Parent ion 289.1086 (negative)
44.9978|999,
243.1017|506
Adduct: [M+HCOO]-
Formula: C15H16O3
Np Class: Shikimates and Phenylpropanoids; Stilbenoids; Monomeric stilbenes
Name: batatasin III
Smiles: COc1cc(O)cc(CCc2cccc(O)c2)c1
Main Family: Orchidaceae
Instrument: Orbitrap ID-X
Collision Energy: NCE 20%
